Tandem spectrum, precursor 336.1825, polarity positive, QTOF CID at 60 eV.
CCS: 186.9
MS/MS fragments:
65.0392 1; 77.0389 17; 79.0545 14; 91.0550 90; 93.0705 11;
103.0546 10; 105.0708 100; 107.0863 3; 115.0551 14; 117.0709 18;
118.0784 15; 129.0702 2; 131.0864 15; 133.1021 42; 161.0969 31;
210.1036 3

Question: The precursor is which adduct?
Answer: [M+H]+
Question: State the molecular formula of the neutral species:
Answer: C19H21N5O
Question: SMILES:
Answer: c1(C(C)(C)C)cccc(C(=O)Nc2ccnn2-c2ccc(C)nn2)c1
